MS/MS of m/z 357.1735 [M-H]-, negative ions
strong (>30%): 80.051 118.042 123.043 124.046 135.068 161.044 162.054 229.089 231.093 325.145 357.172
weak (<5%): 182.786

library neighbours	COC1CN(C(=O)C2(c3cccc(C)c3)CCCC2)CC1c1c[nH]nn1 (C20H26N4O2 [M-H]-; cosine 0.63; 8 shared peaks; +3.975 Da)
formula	C19H23FN4O2
precursor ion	C19H22FN4O2-
fragments	229.089 C12H10FN4-, 80.051 C5H6N-
smiles	O(C)C1CN(C(=O)C2(c3cccc(F)c3)CCCC2)CC1c1c[nH]nn1
instrument	Bruker timsTOF Pro 2
collision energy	40 eV
ccs	194.2
